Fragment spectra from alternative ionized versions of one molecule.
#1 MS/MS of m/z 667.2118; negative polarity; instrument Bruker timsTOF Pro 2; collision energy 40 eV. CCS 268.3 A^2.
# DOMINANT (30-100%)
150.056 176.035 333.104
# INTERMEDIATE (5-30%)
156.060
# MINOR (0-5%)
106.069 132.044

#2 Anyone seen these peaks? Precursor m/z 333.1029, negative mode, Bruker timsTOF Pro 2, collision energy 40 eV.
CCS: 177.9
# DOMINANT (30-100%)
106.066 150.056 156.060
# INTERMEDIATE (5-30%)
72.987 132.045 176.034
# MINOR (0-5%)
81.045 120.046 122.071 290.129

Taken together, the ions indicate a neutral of 334.1095 from 667.2118 as [2M-H]-; 334.1102 from 333.1029 as [M-H]-.
Formula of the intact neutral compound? C15H18N4O3S
Which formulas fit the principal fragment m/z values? from the [2M-H]- precursor, 176.035 C9H6NO3-; 156.060 C6H10N3S-; 150.056 C8H8NO2-
Any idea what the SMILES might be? CC(C)(C)c1nnc(NC(=O)NCc2cccc(C(=O)O)c2)s1
